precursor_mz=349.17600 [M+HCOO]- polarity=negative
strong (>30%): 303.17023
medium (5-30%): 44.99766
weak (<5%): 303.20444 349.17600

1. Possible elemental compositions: C11H25N6O2P (+0.4 ppm), C10H21FN8O2 (+2.1 ppm), C17H27ClF2 (+2.8 ppm), C17H24N2O3 (-2.9 ppm); 7 CHNOPSFCl formulas within 5 ppm
2. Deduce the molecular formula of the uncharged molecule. C17H24N2O3
3. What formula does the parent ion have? C18H25N2O5-
4. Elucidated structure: COCCNC(=O)c1cccc(NC(=O)C2CCCCC2)c1
5. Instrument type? Orbitrap ID-X
6. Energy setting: NCE 15
